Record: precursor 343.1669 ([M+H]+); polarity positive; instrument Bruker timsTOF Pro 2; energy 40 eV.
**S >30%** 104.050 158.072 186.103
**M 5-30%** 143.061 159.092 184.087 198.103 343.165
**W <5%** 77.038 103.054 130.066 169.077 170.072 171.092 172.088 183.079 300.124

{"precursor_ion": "C20H19N6+", "fragments": "198.103 C12H12N3+; 186.103 C11H12N3+; 184.087 C11H10N3+; 172.088 C10H10N3+; 170.072 C10H8N3+; 158.072 C9H8N3+; 143.061 C9H7N2+", "formula": "C20H18N6", "groups": "aniline nitrogen, benzene ring, pyrimidine", "smiles": "c1cccc(-c2nnc3n2CCN(c2ncnc4ccc(C)cc24)C3)c1"}
